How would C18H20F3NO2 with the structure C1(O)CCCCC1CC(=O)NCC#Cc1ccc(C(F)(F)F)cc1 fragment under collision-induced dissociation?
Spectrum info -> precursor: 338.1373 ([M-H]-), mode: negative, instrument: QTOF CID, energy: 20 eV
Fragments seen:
139.076	12	C8H11O2-
159.042	14
169.027	13	C9H4F3-
178.048	5	C10H6F2N-
178.087	2	C10H12NO2-
179.095	13	C10H13NO2-
198.054	18	C10H7F3N-
200.070	2	C10H9F3N-
225.041	14	C11H6F3NO-
338.139	100	C18H19F3NO2-
Ion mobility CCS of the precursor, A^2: 187.5
